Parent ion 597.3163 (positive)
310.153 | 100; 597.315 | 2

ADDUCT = [2M+Na]+
FORMULA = C16H21N3O2
FRAGMENTS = 310.153 C16H21N3NaO2+
INSTRUMENT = Bruker timsTOF Pro 2
COLLISION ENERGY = 20/40/60 eV combined
CCS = 247.7
